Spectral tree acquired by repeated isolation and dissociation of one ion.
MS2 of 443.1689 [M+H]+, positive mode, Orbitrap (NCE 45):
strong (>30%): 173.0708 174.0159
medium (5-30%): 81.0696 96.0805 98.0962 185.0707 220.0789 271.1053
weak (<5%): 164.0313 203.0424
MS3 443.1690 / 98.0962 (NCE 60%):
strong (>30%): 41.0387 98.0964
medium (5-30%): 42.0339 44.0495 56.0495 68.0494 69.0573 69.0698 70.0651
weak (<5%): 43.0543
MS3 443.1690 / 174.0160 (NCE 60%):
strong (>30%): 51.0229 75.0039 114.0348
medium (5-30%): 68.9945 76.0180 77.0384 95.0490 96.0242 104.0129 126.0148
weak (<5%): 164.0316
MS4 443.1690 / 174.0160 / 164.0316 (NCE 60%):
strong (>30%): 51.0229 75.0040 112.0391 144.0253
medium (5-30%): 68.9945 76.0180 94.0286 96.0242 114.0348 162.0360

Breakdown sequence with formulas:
C23H22F3N4O2+, minus C17H10F3N3O2 gives C6H12N+
C23H22F3N4O2+, minus C16H19N3O gives C7H3F3NO+
Chemical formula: C23H21F3N4O2
Top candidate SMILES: O=C(c1ccc(C(F)(F)F)nc1)N1CCC(Cn2nc(-c3ccccc3)ccc2=O)CC1
